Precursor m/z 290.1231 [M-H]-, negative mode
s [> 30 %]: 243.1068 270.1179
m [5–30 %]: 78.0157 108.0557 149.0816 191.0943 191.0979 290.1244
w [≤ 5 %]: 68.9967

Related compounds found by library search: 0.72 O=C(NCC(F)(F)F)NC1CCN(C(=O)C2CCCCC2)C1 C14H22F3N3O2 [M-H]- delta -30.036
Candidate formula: C11H16F3N5O
Best-matching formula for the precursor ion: C11H15F3N5O-
SMILES: n1nc(C2CCC2)n(C)c1CNC(=O)NCC(F)(F)F
Instrument: Bruker timsTOF Pro 2
CE: stepped 20/40/60 eV
CCS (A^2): 167.1
